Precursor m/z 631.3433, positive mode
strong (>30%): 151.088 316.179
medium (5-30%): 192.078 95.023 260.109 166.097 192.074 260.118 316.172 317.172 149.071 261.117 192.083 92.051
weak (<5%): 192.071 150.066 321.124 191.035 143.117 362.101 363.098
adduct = [2M+H]+
formula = C16H21N5O2
groups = amide, pyrazole, pyrimidine
smiles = CC(C)Cn1cc(C(=O)N2CCc3c(ncn(C)c3=O)C2)cn1
instrument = Bruker timsTOF Pro 2
collision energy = 60 eV
